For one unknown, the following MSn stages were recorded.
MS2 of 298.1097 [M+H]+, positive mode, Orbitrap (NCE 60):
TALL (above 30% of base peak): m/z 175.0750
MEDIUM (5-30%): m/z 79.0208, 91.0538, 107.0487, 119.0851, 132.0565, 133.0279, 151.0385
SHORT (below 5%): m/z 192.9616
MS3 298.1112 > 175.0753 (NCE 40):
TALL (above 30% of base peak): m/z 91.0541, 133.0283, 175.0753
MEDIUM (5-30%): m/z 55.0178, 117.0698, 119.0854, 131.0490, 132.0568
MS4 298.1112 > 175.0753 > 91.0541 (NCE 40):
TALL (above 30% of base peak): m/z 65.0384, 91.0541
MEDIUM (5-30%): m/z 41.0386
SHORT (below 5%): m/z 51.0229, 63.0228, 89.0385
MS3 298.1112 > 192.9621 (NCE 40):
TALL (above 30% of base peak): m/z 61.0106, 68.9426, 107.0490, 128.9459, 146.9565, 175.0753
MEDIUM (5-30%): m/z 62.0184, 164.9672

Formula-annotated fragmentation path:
C14H20NO4S+ -(C3H9NO2S)-> C11H11O2+ -(C4H4O2)-> C7H7+
{"formula": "C14H19NO4S", "name": "3,3-dimethyl-N-(propane-2-sulfonyl)-2,3-dihydro-1-benzofuran-5-carboxamide", "smiles": "CC(C)S(=O)(=O)NC(=O)c1ccc2c(c1)C(C)(C)CO2"}
